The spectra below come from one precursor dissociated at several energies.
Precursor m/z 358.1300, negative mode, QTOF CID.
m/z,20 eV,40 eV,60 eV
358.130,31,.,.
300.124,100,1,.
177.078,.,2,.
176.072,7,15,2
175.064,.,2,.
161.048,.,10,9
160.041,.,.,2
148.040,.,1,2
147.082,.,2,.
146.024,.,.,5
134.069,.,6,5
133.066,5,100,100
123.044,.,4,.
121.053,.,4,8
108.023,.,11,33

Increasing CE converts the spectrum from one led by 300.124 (C17H18NO4-) to one led by 133.066 (C9H9O-).
Which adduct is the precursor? [M-H]-
Formula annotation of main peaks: 300.124 C17H18NO4-, 176.072 C10H10NO2-, 133.066 C9H9O-, 108.023 C6H4O2-
What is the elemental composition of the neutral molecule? C19H21NO6
Title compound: 2-{4-[2-(4-methoxyphenoxy)propanamido]-3-methylphenoxy}acetic acid
What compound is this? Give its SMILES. COc1ccc(OC(C)C(=O)Nc2ccc(OCC(=O)O)cc2C)cc1
